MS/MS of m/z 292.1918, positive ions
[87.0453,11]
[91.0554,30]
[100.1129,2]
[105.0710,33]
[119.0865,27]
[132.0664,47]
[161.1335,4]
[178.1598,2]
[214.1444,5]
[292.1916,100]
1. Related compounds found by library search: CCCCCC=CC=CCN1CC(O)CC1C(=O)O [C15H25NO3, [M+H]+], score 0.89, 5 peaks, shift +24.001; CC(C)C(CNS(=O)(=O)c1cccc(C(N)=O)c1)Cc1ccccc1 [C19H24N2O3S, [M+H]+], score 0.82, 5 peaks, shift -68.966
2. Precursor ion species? [M+H]+
3. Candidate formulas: C14H26FNO4 (-0.2 ppm), C17H25NO3 (+3.7 ppm), C15H22FN5 (-4.8 ppm), C12H26ClN5O (+6.6 ppm), C11H26N5O2P (+7.3 ppm); 10 CHNOPSFCl formulas within 10 ppm
4. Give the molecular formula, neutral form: C17H25NO3
5. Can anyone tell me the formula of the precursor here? C17H26NO3+
6. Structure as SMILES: CCC(CC)(CNC(=O)C1COCCO1)c1ccccc1
7. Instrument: Bruker timsTOF Pro 2
8. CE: 20 eV
9. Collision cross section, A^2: 167.9
